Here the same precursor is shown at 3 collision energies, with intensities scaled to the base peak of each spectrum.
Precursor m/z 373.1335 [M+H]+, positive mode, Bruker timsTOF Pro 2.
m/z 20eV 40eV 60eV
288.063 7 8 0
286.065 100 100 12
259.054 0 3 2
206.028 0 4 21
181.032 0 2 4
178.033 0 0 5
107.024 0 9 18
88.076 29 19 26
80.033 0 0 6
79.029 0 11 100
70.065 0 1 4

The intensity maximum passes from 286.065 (C14H12N3O2S+) at low energy to 79.029 (C4H3N2+) at high energy.
Formula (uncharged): C18H20N4O3S. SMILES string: c1cncc(C(=O)Nc2sc3c(c2C(=O)N2CCOCC2)CCCC3)n1.
